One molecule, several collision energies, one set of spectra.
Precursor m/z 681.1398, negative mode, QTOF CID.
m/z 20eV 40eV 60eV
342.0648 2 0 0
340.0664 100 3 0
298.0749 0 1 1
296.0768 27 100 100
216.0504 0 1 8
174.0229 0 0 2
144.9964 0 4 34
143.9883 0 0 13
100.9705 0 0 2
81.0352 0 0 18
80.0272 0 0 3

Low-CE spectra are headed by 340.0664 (C15H15FNO5S-); high-CE spectra are headed by 296.0768 (C14H15FNO3S-).
- Which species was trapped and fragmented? [2M-H]-
- Annotate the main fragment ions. 340.0664 C15H15FNO5S-; 296.0768 C14H15FNO3S-; 144.9964 C5H5O3S-
- Molecular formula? C15H16FNO5S
- What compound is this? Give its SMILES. C(=O)(O)c1cc(S(=O)(=O)N(C)C(C)c2ccc(F)cc2)c(C)o1
